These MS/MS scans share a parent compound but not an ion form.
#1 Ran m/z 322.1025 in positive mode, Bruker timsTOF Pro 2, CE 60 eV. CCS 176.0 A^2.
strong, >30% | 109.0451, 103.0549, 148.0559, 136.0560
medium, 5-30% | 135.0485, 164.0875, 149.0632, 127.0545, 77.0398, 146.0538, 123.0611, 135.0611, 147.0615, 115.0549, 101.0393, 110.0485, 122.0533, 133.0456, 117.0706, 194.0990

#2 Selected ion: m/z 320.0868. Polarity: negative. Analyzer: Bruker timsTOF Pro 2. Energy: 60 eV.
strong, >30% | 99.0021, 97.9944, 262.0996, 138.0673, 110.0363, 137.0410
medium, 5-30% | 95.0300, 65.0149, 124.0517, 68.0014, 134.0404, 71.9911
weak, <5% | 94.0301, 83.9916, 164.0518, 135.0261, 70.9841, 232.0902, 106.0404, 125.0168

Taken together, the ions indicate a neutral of 321.0952 from 322.1025 as [M+H]+; 321.0941 from 320.0868 as [M-H]-.
Q: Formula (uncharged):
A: C15H16FN3O2S
Q: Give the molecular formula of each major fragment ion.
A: from the [M+H]+ precursor, 164.0875 C10H11FN+; 148.0559 C9H7FN+; 136.0560 C8H7FN+; 127.0545 C10H7+; 109.0451 C7H6F+
Q: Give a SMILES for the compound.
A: O=C(CN1CCOC(c2cccc(F)c2)C1)Nc1nccs1
Q: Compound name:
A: 2-[2-(3-fluorophenyl)morpholin-4-yl]-N-(1,3-thiazol-2-yl)acetamide
